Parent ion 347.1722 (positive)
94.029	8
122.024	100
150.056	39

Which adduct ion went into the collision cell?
[M+H]+
Give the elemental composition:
C17H22N4O4
Write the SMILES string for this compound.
CCOc1ccc(C(=O)N2CCOC(c3nnc(C(C)C)o3)C2)cn1
MS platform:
Bruker timsTOF Pro 2
Collision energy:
40 eV
Collision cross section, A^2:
186.3
